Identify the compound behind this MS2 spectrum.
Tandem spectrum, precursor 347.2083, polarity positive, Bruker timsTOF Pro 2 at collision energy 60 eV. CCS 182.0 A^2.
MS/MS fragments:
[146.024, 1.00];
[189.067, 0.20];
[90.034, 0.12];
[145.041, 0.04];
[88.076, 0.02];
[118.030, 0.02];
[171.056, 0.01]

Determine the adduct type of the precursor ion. [M+H]+
So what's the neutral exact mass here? 346.2005
Composition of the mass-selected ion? C18H27N4O3+
Propose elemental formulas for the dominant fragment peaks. 189.067 C10H9N2O2+, 145.041 C8H5N2O+
Assignment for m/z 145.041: C8H5N2O+
The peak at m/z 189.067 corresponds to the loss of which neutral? C8H18N2O
Which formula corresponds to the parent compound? C18H26N4O3
double_bond_equivalents: 8
What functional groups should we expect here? alcohol; tertiary amine; aniline nitrogen; benzene ring; piperazine; pyrimidine
SMILES: CC1(C)CN(c2nc3ccccc3c(=O)n2CCO)CCN1CCO
